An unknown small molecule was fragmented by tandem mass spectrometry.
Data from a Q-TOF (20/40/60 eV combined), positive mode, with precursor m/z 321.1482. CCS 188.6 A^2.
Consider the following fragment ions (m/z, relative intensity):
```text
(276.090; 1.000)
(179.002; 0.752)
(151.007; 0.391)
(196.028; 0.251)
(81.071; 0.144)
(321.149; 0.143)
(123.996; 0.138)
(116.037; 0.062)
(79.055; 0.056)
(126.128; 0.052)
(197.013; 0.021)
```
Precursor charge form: [M+H]+. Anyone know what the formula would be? C16H21ClN4O. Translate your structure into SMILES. CN(C)C1CCC(NC(=O)c2ncc3cc(Cl)ccn23)CC1.
